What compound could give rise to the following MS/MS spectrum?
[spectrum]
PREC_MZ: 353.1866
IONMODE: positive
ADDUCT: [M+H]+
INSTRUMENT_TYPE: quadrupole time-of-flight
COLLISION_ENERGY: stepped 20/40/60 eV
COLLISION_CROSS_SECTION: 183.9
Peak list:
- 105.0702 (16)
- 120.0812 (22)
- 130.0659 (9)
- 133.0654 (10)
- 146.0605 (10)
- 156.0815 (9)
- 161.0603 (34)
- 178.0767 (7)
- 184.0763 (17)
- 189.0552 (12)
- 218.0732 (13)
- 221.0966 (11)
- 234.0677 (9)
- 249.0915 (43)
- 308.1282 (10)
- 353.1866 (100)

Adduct [M+H]+ -> M = 353.1866 - 1.0073 = 352.1793 Da
How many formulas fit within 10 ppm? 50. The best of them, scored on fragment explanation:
C14H24N8OS -0.2 ppm, 86%
C12H26FN6O3P +1.5 ppm, 83%
C21H24N2O3 +1.8 ppm, 97%
C15H25N6O2P +4.7 ppm, 92%
C14H21FN8O2 +6.2 ppm, 92%
Most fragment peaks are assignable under C21H24N2O3, so it is kept (+1.8 ppm, RDBE 11).
Key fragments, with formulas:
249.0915 C17H13O2+, loss of C4H12N2O
189.0552 C11H9O3+, loss of C10H16N2
161.0603 C10H9O2+, loss of C11H16N2O
120.0812 C8H10N+, loss of C13H15NO3
105.0702 C8H9+, loss of C13H16N2O3
Observed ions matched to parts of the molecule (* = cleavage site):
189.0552 *C(=O)Cc1coc2cc(OC)ccc12
161.0603 *Cc1coc2cc(OC)ccc12
105.0702 *Cc1ccccc1C*
Everything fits COc1ccc2c(CC(=O)NCc3ccccc3CN(C)C)coc2c1, a C21H24N2O3 molecule.
